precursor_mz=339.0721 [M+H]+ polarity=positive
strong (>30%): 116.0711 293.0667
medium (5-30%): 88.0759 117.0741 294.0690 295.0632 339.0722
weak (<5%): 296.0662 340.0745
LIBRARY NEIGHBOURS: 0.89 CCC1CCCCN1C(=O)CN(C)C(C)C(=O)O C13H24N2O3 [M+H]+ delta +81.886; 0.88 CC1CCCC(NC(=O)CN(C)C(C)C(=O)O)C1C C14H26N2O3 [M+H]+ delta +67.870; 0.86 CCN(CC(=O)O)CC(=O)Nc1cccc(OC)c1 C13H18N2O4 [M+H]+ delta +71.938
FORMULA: C13H14ClF3N2O3
FRAGMENTS: 293.0667 C12H13ClF3N2O+, 116.0711 C5H10NO2+, 88.0759 C4H10NO+
RDBE: 6
SMILES: CC(C(=O)O)N(C)CC(=O)Nc1ccc(Cl)c(C(F)(F)F)c1
INSTRUMENT: Bruker timsTOF Pro 2
COLLISION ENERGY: 20 eV
CCS: 173.7
